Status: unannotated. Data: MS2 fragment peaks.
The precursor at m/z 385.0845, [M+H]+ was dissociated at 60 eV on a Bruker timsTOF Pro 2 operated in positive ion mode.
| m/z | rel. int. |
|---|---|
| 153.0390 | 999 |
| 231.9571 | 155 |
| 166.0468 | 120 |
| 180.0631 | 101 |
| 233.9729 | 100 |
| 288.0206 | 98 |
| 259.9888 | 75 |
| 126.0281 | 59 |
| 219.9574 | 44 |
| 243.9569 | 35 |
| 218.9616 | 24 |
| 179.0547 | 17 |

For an [M+H]+ ion, the uncharged species has mass 385.0845 - 1.0073 = 384.0772 Da.
The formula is C16H19BrF2N4 (+2.9 ppm, RDBE 8).
My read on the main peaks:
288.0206 C12H13BrF2N+, loss of C4H7N3
259.9888 C10H9BrF2N+, loss of C6H11N3
243.9569 C9H5BrF2N+, loss of C7H15N3
233.9729 C8H7BrF2N+, loss of C8H13N3
231.9571 C8H5BrF2N+, loss of C8H15N3
219.9574 C7H5BrF2N+, loss of C9H15N3
Parts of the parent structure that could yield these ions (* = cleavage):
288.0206 *Cc1c(Br)cc(F)c(F)c1N1CCCCC1
233.9729 *CNCc1c(Br)cc(F)c(F)c1*
231.9571 *CNCc1c(Br)cc(F)c(F)c1*
219.9574 *NCc1c(Br)cc(F)c(F)c1*
All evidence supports C16H19BrF2N4 with the connectivity Fc1cc(Br)c(CNCc2cc[nH]n2)c(N2CCCCC2)c1F.
